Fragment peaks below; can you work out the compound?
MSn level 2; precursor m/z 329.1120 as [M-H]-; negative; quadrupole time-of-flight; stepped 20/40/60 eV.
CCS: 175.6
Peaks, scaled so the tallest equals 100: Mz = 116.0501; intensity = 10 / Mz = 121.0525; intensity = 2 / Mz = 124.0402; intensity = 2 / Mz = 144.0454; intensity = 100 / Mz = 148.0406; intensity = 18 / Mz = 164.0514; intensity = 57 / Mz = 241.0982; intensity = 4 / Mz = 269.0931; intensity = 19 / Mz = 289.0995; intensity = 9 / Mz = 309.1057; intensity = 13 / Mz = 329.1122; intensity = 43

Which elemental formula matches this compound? C15H17F3N2O3
Assigned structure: Cc1ccc(NC(=O)C2CC(=O)N(C)C2)c(OCC(F)(F)F)c1
